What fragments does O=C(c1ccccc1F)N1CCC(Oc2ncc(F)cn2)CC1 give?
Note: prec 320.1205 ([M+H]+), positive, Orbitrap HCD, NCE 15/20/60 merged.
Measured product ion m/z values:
strong (>30%): 123.0236 [C7H4FO+] 206.0974 [C12H13FNO+]
medium (5-30%): 115.0298 [C4H4FN2O+] 320.1196 [C16H16F2N3O2+]
weak (<5%): 152.0503 [C8H7FNO+]
